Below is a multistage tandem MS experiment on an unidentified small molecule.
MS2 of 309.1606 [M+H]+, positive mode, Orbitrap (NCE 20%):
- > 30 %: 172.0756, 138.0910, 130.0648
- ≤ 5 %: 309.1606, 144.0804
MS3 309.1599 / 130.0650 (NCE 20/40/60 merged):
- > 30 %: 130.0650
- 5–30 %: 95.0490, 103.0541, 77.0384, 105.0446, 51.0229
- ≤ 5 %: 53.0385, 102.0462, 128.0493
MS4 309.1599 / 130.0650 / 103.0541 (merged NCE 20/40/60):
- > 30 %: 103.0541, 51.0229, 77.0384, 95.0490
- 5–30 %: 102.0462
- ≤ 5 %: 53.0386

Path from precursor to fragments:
C19H21N2O2+, minus C10H13NO2 gives C9H8N+, minus CHN gives C8H7+
formula	C19H20N2O2
smiles	CCOc1ccccc1NC(=O)CCc1cccc2[nH]ccc12
name	N-(2-ETHOXYPHENYL)-3-(1H-INDOL-4-YL)PROPANAMIDE
